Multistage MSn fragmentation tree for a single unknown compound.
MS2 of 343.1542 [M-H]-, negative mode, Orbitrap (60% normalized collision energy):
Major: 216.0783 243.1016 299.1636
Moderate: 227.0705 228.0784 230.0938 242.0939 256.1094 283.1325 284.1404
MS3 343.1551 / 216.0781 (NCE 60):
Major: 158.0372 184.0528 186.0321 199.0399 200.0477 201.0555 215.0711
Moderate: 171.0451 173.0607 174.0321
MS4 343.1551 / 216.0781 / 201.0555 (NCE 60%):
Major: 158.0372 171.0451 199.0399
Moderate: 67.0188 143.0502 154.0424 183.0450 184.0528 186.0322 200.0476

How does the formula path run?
C20H23O5-, minus C7H11O2 gives C13H12O3-, minus CH3 gives C12H9O3-
{"formula": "C20H24O5", "class": "Terpene lactones", "smiles": "CC(C)c1cc2c(c(O)c1O)C13CCCC(C)(C)C1C(OC3=O)C2=O", "name": "Galdosol"}
